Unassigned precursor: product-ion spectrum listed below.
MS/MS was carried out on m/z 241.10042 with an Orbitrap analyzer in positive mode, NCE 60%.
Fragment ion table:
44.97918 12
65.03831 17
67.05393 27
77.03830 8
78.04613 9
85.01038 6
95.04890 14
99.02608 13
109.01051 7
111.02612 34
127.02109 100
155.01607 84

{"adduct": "[M+H]+", "formula": "C11H16N2O2S", "smiles": "Cc1cc(C(=O)O)sc1CN1CCNCC1"}
